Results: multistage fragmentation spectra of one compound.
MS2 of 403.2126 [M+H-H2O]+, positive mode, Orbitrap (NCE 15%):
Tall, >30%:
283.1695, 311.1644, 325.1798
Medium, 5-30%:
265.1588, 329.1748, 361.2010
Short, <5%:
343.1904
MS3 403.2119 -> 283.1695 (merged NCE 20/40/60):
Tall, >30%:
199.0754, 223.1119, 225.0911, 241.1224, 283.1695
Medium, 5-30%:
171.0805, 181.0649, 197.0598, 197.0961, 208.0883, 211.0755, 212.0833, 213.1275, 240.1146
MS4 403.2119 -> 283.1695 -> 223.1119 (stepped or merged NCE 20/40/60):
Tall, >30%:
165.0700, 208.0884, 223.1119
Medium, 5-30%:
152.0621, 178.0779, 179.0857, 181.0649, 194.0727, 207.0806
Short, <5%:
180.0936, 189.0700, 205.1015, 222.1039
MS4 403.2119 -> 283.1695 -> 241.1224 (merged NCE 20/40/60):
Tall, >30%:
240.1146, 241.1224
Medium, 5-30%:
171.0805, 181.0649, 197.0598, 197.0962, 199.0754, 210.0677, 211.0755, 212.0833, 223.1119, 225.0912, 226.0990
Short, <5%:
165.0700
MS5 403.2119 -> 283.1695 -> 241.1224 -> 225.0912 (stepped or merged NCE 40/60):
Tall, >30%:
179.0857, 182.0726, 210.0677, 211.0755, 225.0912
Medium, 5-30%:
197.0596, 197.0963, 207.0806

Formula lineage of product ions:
C23H31O6+ -(C4H8O4)-> C19H23O2+ -(C3H8O)-> C16H15O+
C23H31O6+ -(C4H8O4)-> C19H23O2+ -(C3H6)-> C16H17O2+ -(CH4)-> C15H13O2+
Q: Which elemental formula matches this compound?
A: C23H32O7
Q: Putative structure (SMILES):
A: COC(=O)C1(C)CCC(O)C2(C)c3cc(O)c(C(C)C)cc3C(O)C(OC(C)=O)C12
